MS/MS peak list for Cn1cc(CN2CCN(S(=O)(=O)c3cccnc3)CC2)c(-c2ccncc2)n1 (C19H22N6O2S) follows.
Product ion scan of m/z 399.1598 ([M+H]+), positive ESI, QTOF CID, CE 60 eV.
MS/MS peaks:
dominant, 30-100%: [172.087 [C10H10N3+], 157.065]
intermediate, 5-30%: [158.072 [C9H8N3+], 80.050 [C5H6N+], 131.062 [C8H7N2+], 145.076 [C9H9N2+], 171.080, 104.050, 156.063, 117.058, 185.083 [C10H9N4+], 79.042 [C5H5N+]]
Ion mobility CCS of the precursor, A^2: 189.7
